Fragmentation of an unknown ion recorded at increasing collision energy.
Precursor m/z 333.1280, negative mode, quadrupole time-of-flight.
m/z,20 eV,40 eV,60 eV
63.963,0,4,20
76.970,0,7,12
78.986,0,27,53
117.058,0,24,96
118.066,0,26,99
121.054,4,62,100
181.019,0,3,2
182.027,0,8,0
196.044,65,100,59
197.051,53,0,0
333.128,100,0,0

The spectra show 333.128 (C17H21N2O3S-) as the strongest signal at low energy, with 121.054 (C7H7NO-) taking its place at high energy.
1. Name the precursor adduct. [M-H]-
2. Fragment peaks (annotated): 197.051 C9H11NO2S-, 196.044 C9H10NO2S-, 121.054 C7H7NO-, 118.066 C8H8N-, 117.058 C8H7N-, 78.986 CH3O2S-, 76.970 CHO2S-, 63.963 O2S-
3. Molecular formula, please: C17H22N2O3S
4. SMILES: COc1cc(C)ccc1NC(C)c1ccc(NS(C)(=O)=O)cc1
5. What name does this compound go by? N-(4-{1-[(2-methoxy-4-methylphenyl)amino]ethyl}phenyl)methanesulfonamide
